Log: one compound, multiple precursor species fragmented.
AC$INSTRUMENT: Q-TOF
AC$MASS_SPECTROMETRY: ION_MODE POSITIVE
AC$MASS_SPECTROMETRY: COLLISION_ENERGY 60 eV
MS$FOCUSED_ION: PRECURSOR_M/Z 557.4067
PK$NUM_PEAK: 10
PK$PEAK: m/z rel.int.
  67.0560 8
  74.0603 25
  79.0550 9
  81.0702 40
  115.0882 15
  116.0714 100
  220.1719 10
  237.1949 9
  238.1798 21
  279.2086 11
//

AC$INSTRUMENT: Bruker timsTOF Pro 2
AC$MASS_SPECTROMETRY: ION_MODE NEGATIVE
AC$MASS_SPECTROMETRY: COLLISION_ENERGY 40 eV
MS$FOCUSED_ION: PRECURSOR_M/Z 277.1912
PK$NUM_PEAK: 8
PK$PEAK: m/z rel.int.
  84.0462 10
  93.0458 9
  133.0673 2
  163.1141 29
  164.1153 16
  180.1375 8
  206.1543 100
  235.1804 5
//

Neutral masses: 278.1997 from 557.4067 as [2M+H]+, 278.1985 from 277.1912 as [M-H]-.
Q: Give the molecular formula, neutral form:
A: C16H26N2O2
Q: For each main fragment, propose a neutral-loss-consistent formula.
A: from the [2M+H]+ precursor, 279.2086 C16H27N2O2+, 220.1719 C14H22NO+, 115.0882 C5H11N2O+, 81.0702 C6H9+, 74.0603 C3H8NO+
Q: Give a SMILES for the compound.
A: CC(=O)N1CC(NC(=O)CC(C2CCC2)C2CCC2)C1
Q: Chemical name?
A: N-(1-acetylazetidin-3-yl)-3,3-dicyclobutylpropanamide
